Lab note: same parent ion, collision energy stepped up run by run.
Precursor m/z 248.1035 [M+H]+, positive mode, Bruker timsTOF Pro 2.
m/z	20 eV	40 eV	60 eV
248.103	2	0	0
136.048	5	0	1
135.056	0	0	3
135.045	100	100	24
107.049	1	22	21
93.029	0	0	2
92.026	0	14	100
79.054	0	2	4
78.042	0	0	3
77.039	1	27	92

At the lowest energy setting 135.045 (C8H7O2+) is the base peak; at the highest, 92.026 (C4H2N3+) is.
{"fragments": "135.045 C8H7O2+, 107.049 C7H7O+, 92.026 C4H2N3+, 77.039 C6H5+", "formula": "C12H13N3O3", "smiles": "CCc1nonc1NC(=O)c1ccc(OC)cc1"}
